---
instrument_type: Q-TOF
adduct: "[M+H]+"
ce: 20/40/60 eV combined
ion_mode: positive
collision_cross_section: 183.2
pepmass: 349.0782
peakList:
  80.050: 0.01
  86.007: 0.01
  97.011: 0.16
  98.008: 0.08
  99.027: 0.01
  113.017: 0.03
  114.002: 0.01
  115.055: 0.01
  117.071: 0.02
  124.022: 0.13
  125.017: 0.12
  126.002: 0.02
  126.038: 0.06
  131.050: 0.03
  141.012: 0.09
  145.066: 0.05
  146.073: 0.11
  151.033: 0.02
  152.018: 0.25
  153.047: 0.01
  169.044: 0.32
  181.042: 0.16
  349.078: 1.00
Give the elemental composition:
C17H17ClN2O2S
Which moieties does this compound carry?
amide, benzene ring, thiazole, aryl chloride
Which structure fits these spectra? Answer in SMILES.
O=C(NC1CCCOc2cc(Cl)ccc21)c1scnc1C1CC1
